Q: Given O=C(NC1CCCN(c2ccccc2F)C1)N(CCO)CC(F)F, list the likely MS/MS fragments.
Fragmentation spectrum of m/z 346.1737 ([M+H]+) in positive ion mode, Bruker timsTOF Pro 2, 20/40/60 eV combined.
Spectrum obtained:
[95.0297, 37]|[108.0627, 26]|[109.0460, 24]|
[122.0410, 216]|[124.0572, 123]|[126.0735, 32]|
[136.0568, 85]|[137.0641, 27]|[148.0567, 31]|
[150.0726, 143]|[176.0882, 45]|[178.1041, 999]|
[221.1096, 404]|[235.1261, 38]|[346.1744, 945]
CCS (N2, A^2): 174.5
